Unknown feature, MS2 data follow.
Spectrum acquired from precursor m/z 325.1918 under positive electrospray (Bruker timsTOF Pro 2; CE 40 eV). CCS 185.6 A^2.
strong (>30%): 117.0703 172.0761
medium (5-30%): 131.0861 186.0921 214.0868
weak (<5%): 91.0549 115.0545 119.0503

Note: [M+H]+ assumed; M = 325.1918 - 1.0073 = 324.1845 Da.
Candidates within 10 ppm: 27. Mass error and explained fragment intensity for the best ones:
C20H24N2O2 +2.3 ppm, 97%
C10H25FN8OS -3.3 ppm, 51%
C10H22F2N8O2 +3.5 ppm, 60%
C15H25ClN6 +4.9 ppm, 41%
C13H21FN8O +7.1 ppm, 87%
With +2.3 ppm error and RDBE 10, C20H24N2O2 fits the fragments better than the alternatives.
Annotated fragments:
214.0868 C13H12NO2+, loss of C7H13N
186.0921 C12H12NO+, loss of C8H13NO
172.0761 C11H10NO+, loss of C9H15NO
119.0503 C8H7O+, loss of C12H18N2O
Putative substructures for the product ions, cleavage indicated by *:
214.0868 *C(=O)CCc1ncc(-c2ccc(C)cc2)o1
186.0921 *CCc1ncc(-c2ccc(C)cc2)o1
172.0761 *Cc1ncc(-c2ccc(C)cc2)o1
Note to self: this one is Cc1ccc(-c2cnc(CCC(=O)N(CC3CC3)C3CC3)o2)cc1, C20H24N2O2.
